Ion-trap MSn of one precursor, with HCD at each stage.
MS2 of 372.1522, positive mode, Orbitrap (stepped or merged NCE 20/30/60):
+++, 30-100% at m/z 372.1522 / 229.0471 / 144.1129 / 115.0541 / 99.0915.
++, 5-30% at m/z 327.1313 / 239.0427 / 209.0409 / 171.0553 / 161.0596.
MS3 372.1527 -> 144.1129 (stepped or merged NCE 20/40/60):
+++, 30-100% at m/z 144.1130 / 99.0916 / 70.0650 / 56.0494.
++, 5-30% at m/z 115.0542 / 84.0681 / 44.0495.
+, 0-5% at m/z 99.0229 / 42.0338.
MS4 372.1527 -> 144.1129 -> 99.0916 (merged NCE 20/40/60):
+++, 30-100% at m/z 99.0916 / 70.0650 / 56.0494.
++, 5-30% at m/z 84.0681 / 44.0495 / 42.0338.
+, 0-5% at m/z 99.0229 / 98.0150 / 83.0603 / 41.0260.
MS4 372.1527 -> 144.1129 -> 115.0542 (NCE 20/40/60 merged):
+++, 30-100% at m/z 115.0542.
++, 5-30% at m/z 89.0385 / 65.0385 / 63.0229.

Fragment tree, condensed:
C17H21F3N3O3+ -(C11H7F3O2)-> C6H14N3O+ -(CH3NO)-> C5H11N2+
{"adduct": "[M+H]+", "formula": "C17H20F3N3O3", "smiles": "NC(=O)CN1CCN(C(=O)C2CC2c2ccc(OC(F)(F)F)cc2)CC1"}
